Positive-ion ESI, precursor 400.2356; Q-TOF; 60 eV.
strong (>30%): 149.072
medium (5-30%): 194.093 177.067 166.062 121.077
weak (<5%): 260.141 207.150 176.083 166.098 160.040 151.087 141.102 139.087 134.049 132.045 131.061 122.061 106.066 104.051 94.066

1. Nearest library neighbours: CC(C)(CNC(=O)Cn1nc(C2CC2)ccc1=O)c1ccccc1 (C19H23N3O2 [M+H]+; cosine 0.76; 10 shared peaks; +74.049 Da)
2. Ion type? [M+H]+
3. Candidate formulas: C14H35ClN7O2P (+1.2 ppm), C21H29N5O3 (+3.2 ppm), C17H33F3N3O2P (+5.2 ppm), C18H35F2NO4S (+7.1 ppm); 53 CHNOPSFCl formulas within 10 ppm
4. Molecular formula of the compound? C21H29N5O3
5. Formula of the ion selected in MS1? C21H30N5O3+
6. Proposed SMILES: O=C(NC1CCC(N2CCN3C(=O)CCC3C2)C1)c1cc(O)nc2c1CCCN2
